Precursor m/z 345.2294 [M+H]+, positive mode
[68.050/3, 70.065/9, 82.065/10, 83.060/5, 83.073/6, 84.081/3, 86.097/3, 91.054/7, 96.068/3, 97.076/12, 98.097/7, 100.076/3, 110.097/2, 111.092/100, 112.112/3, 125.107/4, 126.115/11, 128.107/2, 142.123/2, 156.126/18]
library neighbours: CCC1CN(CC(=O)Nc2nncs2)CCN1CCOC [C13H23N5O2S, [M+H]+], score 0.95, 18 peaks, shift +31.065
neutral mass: 344.2212
candidate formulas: C11H30ClFN8O (+1.8 ppm), C19H28N4O2 (+2.6 ppm), C18H33ClN2O2 (-2.7 ppm), C16H32N4O2S (-7.2 ppm); 22 CHNOPSFCl formulas within 10 ppm
formula: C19H28N4O2
smiles: CCC1CN(Cc2nc(Cc3ccccc3)no2)CCN1CCOC
instrument: Bruker timsTOF Pro 2
collision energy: 60 eV
ccs: 179.8
